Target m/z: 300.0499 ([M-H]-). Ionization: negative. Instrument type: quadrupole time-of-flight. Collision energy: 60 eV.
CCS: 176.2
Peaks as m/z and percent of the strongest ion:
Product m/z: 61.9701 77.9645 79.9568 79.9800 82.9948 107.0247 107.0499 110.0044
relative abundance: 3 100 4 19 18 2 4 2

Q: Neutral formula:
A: C11H15N3O3S2
Q: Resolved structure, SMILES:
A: Cc1noc(C)c1CNCc1ccsc1S(N)(=O)=O
